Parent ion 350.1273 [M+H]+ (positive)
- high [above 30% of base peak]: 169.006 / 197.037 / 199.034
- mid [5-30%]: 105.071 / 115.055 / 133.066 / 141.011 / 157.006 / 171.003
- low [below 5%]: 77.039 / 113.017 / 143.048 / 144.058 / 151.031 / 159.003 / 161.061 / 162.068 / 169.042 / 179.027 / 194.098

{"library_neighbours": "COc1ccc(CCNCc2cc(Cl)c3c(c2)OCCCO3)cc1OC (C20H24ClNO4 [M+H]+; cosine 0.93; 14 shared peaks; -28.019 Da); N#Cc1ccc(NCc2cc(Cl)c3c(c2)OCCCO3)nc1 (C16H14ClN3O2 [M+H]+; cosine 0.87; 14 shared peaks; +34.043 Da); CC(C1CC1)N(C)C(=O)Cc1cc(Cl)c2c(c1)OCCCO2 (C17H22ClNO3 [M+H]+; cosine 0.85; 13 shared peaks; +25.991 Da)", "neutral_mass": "349.1193", "formula": "C17H20ClN3O3", "fragments": "197.037 C10H10ClO2+; 169.006 C8H6ClO2+; 157.006 C7H6ClO2+; 133.066 C9H9O+; 105.071 C8H9+", "diagnostic_ions": "77.039 = phenyl", "smiles": "OC1CC(NCc2cc(Cl)c3c(c2)OCCCO3)C1n1cccn1", "instrument": "Bruker timsTOF Pro 2", "collision_energy": "40 eV", "ccs": "183.2"}
